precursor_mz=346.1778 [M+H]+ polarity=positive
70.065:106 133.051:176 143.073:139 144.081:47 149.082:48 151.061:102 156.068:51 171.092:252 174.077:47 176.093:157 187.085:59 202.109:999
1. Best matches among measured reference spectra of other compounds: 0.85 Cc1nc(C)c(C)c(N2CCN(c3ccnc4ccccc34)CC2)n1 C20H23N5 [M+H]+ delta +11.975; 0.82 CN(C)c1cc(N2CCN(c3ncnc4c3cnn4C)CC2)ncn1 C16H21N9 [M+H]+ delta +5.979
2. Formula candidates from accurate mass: C15H30ClF2NOS (+0.2 ppm), C19H19N7 (+1.0 ppm), C13H29F2N3OS2 (-4.3 ppm); 27 CHNOPSFCl formulas within 5 ppm
3. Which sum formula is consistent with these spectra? C19H19N7
4. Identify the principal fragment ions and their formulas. 202.109 C10H12N5+, 187.085 C9H9N5+, 176.093 C8H10N5+, 174.077 C8H8N5+, 171.092 C11H11N2+, 156.068 C10H8N2+, 133.051 C6H5N4+, 70.065 C4H8N+
5. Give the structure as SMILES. Cn1cnc2ncnc(N3CCN(c4ccnc5ccccc45)CC3)c21
6. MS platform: Orbitrap ID-X
7. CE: NCE 60%
